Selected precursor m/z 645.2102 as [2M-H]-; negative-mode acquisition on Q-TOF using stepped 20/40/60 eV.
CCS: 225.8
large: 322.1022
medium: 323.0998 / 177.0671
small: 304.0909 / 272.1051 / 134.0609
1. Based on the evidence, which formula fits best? C15H15F2N3O3
2. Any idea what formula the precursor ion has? C30H29F4N6O6-
3. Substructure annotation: amide, pyridine
4. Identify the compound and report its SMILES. Cc1c[nH]c(CNC(=O)c2ccc(OC(F)F)cn2)c(C)c1=O
